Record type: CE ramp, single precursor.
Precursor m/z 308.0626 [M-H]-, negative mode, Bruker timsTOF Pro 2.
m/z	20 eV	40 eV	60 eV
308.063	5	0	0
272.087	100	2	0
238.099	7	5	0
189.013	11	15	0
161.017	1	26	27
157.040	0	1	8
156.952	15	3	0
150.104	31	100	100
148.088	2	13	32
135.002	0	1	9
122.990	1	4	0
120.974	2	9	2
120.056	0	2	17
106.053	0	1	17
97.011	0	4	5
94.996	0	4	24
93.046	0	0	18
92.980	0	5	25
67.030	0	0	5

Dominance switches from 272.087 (C14H14N3OS-) to 150.104 (C8H12N3-) across the collision energy range.
FRAGMENTS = 272.087 C14H14N3OS-; 156.952 C6H2ClOS-; 150.104 C8H12N3-; 148.088 C8H10N3-; 120.056 C6H6N3-; 106.053 C6H6N2-; 94.996 C5H3S-; 93.046 C5H5N2-
FORMULA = C14H16ClN3OS
SMILES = O=C(Cc1ccc(Cl)s1)N1CCCCC1c1ncc[nH]1
